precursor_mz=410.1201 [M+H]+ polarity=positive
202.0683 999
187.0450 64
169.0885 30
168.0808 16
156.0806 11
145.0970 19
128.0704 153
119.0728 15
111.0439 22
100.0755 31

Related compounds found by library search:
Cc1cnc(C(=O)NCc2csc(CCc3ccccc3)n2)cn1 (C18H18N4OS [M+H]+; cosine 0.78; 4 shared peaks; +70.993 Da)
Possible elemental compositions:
C18H23N3O4S2 (-0.4 ppm), C17H19N3O9 (+1.7 ppm), C17H21FN5O2PS (-2.3 ppm), C14H24Cl2F3N3O3 (-4.5 ppm); 91 CHNOPSFCl formulas within 5 ppm
Which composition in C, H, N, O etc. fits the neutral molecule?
C18H23N3O4S2
Major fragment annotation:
128.0704 C6H10NO2+; 100.0755 C5H10NO+
DBE:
9
Which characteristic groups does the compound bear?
amide; aniline nitrogen; sulfonamide; benzene ring; thiophene
Structure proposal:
CC(NC(=O)CCCCC(N)=O)c1ccccc1NS(=O)(=O)c1cccs1
Instrument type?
Orbitrap ID-X
Energy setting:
30% (normalized)
